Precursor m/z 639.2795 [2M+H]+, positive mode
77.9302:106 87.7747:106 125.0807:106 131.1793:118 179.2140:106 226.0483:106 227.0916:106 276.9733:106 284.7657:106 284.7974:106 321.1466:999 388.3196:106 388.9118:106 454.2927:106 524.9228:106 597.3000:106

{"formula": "C16H21N3O2S", "instrument": "Bruker timsTOF Pro 2", "collision_energy": "20 eV", "ccs": "239.6"}
